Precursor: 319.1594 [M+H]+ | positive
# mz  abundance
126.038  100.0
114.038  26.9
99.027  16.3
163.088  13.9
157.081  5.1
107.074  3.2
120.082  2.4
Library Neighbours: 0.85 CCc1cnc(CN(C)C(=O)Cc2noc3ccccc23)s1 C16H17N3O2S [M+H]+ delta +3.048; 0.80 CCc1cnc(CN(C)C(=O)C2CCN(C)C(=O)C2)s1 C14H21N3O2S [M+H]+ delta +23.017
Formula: C16H22N4OS
Fragments: 163.088 C9H11N2O+, 157.081 C7H13N2S+, 126.038 C6H8NS+, 114.038 C5H8NS+, 107.074 C7H9N+
Smiles: c1cc(CCNC(=O)N(C)Cc2ncc(CC)s2)cnc1C
Instrument: Bruker timsTOF Pro 2
Collision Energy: 40 eV
Ccs: 169.2
